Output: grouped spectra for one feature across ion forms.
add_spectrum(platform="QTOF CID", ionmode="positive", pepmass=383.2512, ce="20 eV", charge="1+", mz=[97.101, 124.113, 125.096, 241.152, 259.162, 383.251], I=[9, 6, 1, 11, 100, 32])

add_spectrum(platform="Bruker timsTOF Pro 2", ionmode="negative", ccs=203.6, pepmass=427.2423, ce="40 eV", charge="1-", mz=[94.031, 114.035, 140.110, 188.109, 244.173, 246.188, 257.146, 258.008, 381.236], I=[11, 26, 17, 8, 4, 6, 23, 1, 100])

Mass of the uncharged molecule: 382.2439 from 383.2512 as [M+H]+; 382.2441 from 427.2423 as [M+HCOO]-.
formula	C21H32F2N2O2
fragments	from the [M+HCOO]- precursor, 381.236 C21H31F2N2O2-; 140.110 C8H14NO-
smiles	CC(C(=O)N1CCCCC12CC(NC(=O)C1(C(F)F)CC1)C2)C1CCCC1
